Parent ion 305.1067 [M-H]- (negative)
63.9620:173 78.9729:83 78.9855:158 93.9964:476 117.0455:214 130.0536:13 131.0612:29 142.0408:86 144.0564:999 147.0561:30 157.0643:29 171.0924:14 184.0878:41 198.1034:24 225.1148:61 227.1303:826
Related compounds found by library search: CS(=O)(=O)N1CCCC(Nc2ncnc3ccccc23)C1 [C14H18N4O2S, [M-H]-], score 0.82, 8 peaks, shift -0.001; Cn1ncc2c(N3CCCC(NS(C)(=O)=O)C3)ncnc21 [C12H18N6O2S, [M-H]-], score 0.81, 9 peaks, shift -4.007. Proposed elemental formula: C14H18N4O2S. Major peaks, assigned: 227.1303 C13H15N4-, 225.1148 C13H13N4-, 144.0564 C8H6N3-, 142.0408 C8H4N3-, 93.9964 CH4NO2S-, 78.9855 CH3O2S-, 78.9729 HNO2S-, 63.9620 O2S-. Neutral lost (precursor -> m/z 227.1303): CH2O2S. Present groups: sulfonamide, benzene ring, pyrrolidine, pyrimidine. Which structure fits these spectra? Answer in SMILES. CS(=O)(=O)N1CCC(CNc2ncnc3ccccc23)C1. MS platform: Orbitrap ID-X. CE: NCE 60%.
